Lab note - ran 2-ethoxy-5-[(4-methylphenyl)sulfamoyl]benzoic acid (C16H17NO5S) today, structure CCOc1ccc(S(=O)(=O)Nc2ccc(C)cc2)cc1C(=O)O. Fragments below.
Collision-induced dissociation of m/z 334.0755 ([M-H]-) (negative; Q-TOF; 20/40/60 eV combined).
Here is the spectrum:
262.054   61.3
246.059   100.0
185.027   40.7
168.996   21.9
155.990   14.6
139.994   86.0
121.066   13.2
108.022   25.6
106.066   43.9
93.034   21.5
92.026   26.9
76.032   19.6
